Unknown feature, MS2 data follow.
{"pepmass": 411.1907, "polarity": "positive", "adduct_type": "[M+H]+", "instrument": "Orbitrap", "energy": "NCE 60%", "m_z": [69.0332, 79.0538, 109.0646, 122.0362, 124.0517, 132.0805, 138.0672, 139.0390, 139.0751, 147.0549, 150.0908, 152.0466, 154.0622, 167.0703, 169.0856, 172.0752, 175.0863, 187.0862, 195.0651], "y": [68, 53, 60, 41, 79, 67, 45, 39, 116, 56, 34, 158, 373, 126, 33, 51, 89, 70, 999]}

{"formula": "C23H26N2O5", "smiles": "COc1cc(C(=O)Nc2ccc3c(c2)N(C(=O)C2CC2)CCC3)cc(OC)c1OC"}
